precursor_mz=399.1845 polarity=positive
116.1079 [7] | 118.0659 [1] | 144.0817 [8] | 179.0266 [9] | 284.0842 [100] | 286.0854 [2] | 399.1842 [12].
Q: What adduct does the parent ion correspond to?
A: [M+H]+
Q: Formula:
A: C23H27ClN2O2
Q: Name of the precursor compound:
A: {1-[(2-{[(6-chloro-2H-chromen-3-yl)methyl]amino}phenyl)methyl]piperidin-4-yl}methanol
Q: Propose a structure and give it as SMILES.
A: OCC1CCN(Cc2ccccc2NCC2=Cc3cc(Cl)ccc3OC2)CC1
Q: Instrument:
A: Bruker timsTOF Pro 2
Q: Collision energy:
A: 20 eV
Q: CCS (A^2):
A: 194.1
